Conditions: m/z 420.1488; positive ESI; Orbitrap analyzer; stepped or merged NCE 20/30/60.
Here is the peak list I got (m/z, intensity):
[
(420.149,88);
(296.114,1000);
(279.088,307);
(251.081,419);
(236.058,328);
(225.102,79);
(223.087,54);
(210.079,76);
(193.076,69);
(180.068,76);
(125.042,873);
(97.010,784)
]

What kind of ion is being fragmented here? [M+H]+. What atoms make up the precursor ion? C22H22N5O2S+. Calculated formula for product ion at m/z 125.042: C7H9S+. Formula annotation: C22H21N5O2S. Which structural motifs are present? amide; methoxy; benzene ring; pyridine; thiophene. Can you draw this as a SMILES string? c1ccc(OC)c(-n2nnc(C(=O)NC(CC)c3cccs3)c2-c2ccccn2)c1.
